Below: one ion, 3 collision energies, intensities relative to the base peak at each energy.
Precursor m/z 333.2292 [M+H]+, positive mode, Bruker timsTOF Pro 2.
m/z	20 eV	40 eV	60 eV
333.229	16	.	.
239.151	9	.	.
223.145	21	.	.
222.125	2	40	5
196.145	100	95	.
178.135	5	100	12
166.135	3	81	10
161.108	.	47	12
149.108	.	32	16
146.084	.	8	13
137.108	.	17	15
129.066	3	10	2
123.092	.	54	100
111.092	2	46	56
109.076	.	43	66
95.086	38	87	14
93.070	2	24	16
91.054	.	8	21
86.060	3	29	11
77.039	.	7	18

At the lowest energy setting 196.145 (C10H18N3O+) is the base peak; at the highest, 123.092 (C7H11N2+) is.
Fragments: 223.145 C12H19N2O2+; 222.125 C11H16N3O2+; 196.145 C10H18N3O+; 178.135 C10H16N3+; 166.135 C9H16N3+; 161.108 C10H13N2+; 149.108 C9H13N2+; 146.084 C9H10N2+
Formula: C18H28N4O2
Smiles: Cc1nn(C)c(C)c1C1OCCC1NC(=O)NC(C1CC1)C1CC1
